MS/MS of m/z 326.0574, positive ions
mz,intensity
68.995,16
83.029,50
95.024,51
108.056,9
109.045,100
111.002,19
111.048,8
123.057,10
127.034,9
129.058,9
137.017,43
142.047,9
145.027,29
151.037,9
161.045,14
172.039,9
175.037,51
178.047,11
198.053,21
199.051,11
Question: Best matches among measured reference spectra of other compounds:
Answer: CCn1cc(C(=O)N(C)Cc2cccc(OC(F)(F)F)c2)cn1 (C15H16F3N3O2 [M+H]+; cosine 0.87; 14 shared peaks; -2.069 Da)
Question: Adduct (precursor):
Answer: [M+H]+
Question: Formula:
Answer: C14H10F3N3OS
Question: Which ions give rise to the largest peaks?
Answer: 145.027 C7H4F3+, 142.047 C7H6F2N+, 109.045 C7H6F+, 68.995 CF3+
Question: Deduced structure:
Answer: O=c1cc(CNc2ccc(C(F)(F)F)cc2)nc2sccn12
Question: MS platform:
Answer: Bruker timsTOF Pro 2
Question: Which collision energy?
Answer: 60 eV
Question: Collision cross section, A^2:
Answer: 171.3
